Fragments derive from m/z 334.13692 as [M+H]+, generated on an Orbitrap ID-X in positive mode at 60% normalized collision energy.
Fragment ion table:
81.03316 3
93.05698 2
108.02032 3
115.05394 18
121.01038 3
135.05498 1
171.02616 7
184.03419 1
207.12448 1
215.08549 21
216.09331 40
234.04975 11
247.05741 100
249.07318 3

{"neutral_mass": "333.1300", "precursor_ion": "C20H20N3S+", "fragments": "247.05741 C17H11S+, 234.04975 C16H10S+, 121.01038 C7H5S+", "formula": "C20H19N3S", "rdbe": "13", "groups": "guanidine; benzene ring", "smiles": "c1ccc(Sc2cccc3ccccc23)c(CNC2=NCCN2)c1"}
